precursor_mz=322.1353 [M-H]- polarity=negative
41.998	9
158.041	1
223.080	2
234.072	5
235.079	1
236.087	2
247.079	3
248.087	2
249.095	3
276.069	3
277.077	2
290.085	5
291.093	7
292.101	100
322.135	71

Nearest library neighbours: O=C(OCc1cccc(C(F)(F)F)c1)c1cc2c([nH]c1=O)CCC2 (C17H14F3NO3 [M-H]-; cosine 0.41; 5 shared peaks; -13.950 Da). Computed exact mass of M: 323.1434. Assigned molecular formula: C19H18FN3O. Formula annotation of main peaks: 292.101 C18H13FN2O-; 291.093 C18H12FN2O-; 290.085 C18H11FN2O-; 276.069 C17H9FN2O-; 249.095 C17H12FN-; 247.079 C17H10FN-; 234.072 C16H9FN-; 41.998 CNO-. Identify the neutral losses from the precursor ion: CH5N (methylamine) to 291.093. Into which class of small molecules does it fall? Organoheterocyclic compounds > Indoles and derivatives > Indoles. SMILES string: CNCc1ccc(-c2[nH]c3cc(F)cc4c3c2CCNC4=O)cc1. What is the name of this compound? Rucaparib. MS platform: Orbitrap ID-X, MSn scans merged into one pseudo-MS2. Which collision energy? stepped or merged NCE 20/40/45/60.
